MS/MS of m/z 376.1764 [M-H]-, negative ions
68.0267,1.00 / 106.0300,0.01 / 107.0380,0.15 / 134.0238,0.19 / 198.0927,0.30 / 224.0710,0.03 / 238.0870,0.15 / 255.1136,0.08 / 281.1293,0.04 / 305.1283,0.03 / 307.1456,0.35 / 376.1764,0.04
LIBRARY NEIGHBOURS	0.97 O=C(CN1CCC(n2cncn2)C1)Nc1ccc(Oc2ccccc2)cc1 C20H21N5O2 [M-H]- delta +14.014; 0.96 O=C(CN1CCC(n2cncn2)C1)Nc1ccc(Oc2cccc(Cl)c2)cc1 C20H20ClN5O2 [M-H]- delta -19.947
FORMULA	C21H23N5O2
SMILES	Cc1cccc(Oc2ccc(NC(=O)CN3CCC(n4cncn4)C3)cc2)c1
INSTRUMENT	Bruker timsTOF Pro 2
COLLISION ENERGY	40 eV
CCS	204.5
